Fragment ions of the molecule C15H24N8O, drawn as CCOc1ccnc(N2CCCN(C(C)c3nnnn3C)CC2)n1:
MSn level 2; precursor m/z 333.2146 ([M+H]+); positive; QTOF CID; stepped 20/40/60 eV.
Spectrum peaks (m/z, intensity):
# S (above 30% of base peak)
249.1718 [C13H21N4O+]
# M (5-30%)
84.0815 [C5H10N+],124.0511 [C5H6N3O+],150.0667 [C7H8N3O+],152.0823 [C7H10N3O+],164.0822 [C8H10N3O+],166.0979 [C8H12N3O+],178.0979 [C9H12N3O+],180.1136 [C9H14N3O+],192.1135 [C10H14N3O+]
# W (below 5%)
82.0294,95.0246 [C4H3N2O+],110.0970 [C7H12N+],138.0668 [C6H8N3O+],206.1293 [C11H16N3O+],333.2155 [C15H25N8O+]
CCS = 175.8
